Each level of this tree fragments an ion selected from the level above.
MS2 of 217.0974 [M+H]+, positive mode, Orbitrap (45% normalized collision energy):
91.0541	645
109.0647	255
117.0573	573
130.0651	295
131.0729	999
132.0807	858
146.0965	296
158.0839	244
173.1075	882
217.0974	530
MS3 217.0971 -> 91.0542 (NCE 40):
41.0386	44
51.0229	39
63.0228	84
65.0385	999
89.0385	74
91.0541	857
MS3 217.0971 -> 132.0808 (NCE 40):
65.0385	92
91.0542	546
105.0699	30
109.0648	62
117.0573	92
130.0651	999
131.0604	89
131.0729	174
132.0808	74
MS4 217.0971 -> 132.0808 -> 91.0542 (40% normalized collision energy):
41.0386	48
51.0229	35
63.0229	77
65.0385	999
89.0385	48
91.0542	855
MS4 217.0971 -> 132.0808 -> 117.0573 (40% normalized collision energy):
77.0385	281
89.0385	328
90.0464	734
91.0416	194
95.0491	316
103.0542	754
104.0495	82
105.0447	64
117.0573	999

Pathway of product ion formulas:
C12H13N2O2+ -(C5H6N2O2)-> C7H7+
Question: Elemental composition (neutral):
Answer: C12H12N2O2
Question: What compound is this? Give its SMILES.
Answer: c1ccc(C)cc1-n1ncc(C(=O)O)c1C
Question: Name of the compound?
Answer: 5-methyl-1-(3-methylphenyl)-1H-pyrazole-4-carboxylic acid
